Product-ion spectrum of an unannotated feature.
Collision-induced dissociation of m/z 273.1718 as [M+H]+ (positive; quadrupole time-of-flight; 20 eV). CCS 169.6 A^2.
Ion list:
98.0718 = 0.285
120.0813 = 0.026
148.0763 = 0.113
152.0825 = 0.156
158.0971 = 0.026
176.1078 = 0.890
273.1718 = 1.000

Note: [M+H]+ assumed; M = 273.1718 - 1.0073 = 272.1645 Da.
11 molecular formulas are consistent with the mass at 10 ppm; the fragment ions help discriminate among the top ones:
C12H21FN4O2 -1.2 ppm, 31%
C15H20N4O +3.0 ppm, 100%
C8H17FN10 +8.7 ppm, 23%
C12H24N4OS -9.4 ppm, 31%
Result: C15H20N4O explains the most MS/MS signal at +3.0 ppm, RDBE 8.
How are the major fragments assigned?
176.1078 C11H14NO+, loss of C4H7N3
152.0825 C7H10N3O+, loss of C8H11N
148.0763 C9H10NO+, loss of C6H11N3
98.0718 C4H8N3+, loss of C11H13NO
Fragmentation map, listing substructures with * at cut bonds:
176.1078 *CCC(=O)Nc1ccc(C)cc1C
152.0825 *C(=O)CCn1nc(C)nc1C
148.0763 *C(=O)Nc1ccc(C)cc1C
98.0718 *n1nc(C)nc1C
The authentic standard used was 3-(3,5-dimethyl-1H-1,2,4-triazol-1-yl)-N-(2,4-dimethylphenyl)propanamide, C15H20N4O, SMILES Cc1ccc(NC(=O)CCn2nc(C)nc2C)c(C)c1.
